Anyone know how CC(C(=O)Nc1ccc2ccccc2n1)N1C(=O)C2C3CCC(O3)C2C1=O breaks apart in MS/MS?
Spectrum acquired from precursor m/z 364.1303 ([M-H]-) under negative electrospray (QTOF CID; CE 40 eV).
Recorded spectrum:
- big peaks (over 30%): 166.0513
- mid-size peaks (5 to 30%): 122.0269 143.0614
- small peaks (up to 5%): 148.0400 308.1069 320.1040
Ion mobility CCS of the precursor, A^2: 188.3
